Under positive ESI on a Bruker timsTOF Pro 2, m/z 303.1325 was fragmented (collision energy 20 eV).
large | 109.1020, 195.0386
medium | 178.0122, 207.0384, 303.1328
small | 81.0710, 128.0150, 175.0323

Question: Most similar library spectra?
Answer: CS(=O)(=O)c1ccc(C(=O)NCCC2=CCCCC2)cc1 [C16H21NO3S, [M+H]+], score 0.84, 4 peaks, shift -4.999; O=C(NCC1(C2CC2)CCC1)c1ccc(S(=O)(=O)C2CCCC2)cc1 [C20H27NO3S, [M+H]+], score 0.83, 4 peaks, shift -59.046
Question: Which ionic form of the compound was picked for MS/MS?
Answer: [M+H]+
Question: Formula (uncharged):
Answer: C14H17F3N2O2
Question: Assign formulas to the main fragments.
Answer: 195.0386 C6H6F3N2O2+, 178.0122 C6H3F3NO2+, 109.1020 C8H13+
Question: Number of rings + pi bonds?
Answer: 6
Question: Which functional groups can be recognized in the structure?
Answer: amide; trifluoromethyl
Question: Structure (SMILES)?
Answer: Cc1noc(C(F)(F)F)c1C(=O)NCC1(C2CC2)CCC1
